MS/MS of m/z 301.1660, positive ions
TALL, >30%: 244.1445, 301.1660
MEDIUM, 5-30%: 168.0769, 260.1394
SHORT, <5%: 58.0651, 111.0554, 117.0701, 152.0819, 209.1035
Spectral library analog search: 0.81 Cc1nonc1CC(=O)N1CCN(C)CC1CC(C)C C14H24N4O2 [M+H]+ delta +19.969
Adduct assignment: [M+H]+
Formula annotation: C16H20N4O2
Q: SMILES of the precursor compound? Cc1nonc1C(=O)N1CCN(C)C(Cc2ccccc2)C1
MS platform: Orbitrap ID-X
Collision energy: NCE 20
